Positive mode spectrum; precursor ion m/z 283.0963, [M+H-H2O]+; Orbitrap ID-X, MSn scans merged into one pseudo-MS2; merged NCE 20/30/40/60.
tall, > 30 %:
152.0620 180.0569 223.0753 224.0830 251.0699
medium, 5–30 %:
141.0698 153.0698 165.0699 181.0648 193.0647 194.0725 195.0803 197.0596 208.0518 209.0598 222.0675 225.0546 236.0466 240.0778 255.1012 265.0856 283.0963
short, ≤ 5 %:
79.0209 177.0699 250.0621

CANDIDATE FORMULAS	C17H16O5 (-0.6 ppm), C11H17N4O4P (+2.8 ppm), C18H17FOS (+3.9 ppm); 24 CHNOPSFCl formulas within 5 ppm
FORMULA	C17H16O5
FRAGMENTS	255.1012 C16H15O3+, 251.0699 C16H11O3+, 240.0778 C15H12O3+, 225.0546 C14H9O3+, 224.0830 C15H12O2+, 223.0753 C15H11O2+, 208.0518 C14H8O2+, 195.0803 C14H11O+
NEUTRAL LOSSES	CO (carbon monoxide) to 255.1012, CH4O (methanol) to 251.0699
SMILES	c1cc(OC)c(OC)c(C(O)C2OC(=O)c3ccccc32)c1
